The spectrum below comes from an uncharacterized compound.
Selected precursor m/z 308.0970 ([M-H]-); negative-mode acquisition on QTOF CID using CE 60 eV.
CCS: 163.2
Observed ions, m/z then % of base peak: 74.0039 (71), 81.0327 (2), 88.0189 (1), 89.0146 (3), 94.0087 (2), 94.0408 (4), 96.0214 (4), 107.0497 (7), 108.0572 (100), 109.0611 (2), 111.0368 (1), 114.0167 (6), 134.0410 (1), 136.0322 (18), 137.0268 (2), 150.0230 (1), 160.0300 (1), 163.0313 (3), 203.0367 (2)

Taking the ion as [M-H]-, the neutral mass is 308.0970 + 1.0073 = 309.1043 Da.
Accurate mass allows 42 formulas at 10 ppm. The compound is C13H13F2N5O2 (+1.8 ppm, 9 rings plus double bonds).
Fragment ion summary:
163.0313 C8H4FN2O-, loss of C5H8FN3O
114.0167 C5H2F2N-, loss of C8H10N4O2
108.0572 C5H6N3-, loss of C8H6F2N2O2
94.0408 C4H4N3-, loss of C9H8F2N2O2
74.0039 C5N-, loss of C8H12F2N4O2
Bond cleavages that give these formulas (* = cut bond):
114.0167 *c1ncc(F)cc1F
108.0572 *CCC(*)c1ncn[nH]1
94.0408 *CC(*)c1ncn[nH]1
Pretty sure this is C1CC(c2ncn[nH]2)OC1CNC(=O)c1ncc(F)cc1F - formula checks out as C13H13F2N5O2.
